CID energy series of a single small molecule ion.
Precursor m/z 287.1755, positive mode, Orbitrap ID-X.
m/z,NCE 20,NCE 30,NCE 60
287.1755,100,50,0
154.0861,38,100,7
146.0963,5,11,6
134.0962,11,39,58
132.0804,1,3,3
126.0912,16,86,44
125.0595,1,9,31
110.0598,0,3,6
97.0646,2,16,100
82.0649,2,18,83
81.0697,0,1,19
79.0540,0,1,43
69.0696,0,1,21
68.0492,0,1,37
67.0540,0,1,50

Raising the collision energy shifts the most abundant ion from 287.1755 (C17H23N2O2+) to 97.0646 (C6H9O+).
ADDUCT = [M+H]+
FRAGMENTS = 154.0861 C8H12NO2+; 146.0963 C10H12N+; 134.0962 C9H12N+; 126.0912 C7H12NO+; 125.0595 C7H9O2+; 97.0646 C6H9O+; 82.0649 C5H8N+; 81.0697 C6H9+
FORMULA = C17H22N2O2
SMILES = O=C(N1CCc2ccccc2C1)C12CNCC1CCOC2
